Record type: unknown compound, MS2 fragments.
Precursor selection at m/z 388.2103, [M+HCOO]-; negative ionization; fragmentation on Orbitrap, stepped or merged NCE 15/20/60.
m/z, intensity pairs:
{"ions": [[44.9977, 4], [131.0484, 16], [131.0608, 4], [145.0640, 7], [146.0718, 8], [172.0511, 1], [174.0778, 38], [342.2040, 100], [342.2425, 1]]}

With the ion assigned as [M+HCOO]-, the free molecule has mass 388.2103 - 44.9982 = 343.2121.
11 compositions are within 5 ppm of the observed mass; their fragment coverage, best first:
C17H25N7O +0.1 ppm, 99%
C14H26FN7O2 -3.2 ppm, 77%
C16H29F4NO2 -3.9 ppm, 71%
C19H28F3NO -0.6 ppm, 58%
C13H30FN3O6 +0.7 ppm, 58%
Preferred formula C17H25N7O -- +0.1 ppm, RDBE 9, strongest fragment support.
With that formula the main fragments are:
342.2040 C17H24N7O-, loss of formic acid from the adduct (CH2O2)
174.0778 C8H8N5-, loss of C10H18N2O3
146.0718 C8H8N3-, loss of C10H18N4O3
145.0640 C8H7N3-, loss of C10H19N4O3
131.0608 C8H7N2-, loss of C10H19N5O3
The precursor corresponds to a C17H25N7O species with structure Cc1nnnn1-c1cccc(NC(=O)NCCN2CCC(C)CC2)c1.
